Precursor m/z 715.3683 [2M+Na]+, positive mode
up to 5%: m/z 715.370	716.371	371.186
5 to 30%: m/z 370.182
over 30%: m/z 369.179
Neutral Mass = 346.1893
Formula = C19H26N2O4
Instrument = Bruker timsTOF Pro 2
Collision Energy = 20 eV
Ccs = 268.0
